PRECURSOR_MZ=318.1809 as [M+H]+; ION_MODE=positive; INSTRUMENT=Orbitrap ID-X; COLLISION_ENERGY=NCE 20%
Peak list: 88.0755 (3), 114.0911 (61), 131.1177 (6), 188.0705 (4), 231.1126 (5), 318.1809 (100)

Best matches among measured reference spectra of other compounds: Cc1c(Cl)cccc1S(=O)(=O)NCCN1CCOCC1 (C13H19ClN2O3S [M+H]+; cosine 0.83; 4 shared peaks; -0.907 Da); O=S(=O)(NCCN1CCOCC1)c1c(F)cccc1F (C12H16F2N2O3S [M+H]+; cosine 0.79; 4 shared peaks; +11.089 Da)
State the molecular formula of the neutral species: C17H23N3O3
Calculated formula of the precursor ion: C17H24N3O3+
Annotated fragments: 231.1126 C13H15N2O2+, 131.1177 C6H15N2O+, 114.0911 C6H12NO+
Proposed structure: Cc1ccc(N2C(=O)CC(NCCN3CCOCC3)C2=O)cc1
